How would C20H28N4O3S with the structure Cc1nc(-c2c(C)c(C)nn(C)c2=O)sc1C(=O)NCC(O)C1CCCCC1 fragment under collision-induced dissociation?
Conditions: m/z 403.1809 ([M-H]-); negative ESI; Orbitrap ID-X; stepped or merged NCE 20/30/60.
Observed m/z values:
strong (>30%): 41.9981 [CNO-] 70.9956 168.1023 [C9H14NO2-] 403.1806 [C20H27N4O3S-]
medium (5-30%): 162.0668 234.0700 [C11H12N3OS-]
weak (<5%): 65.0140
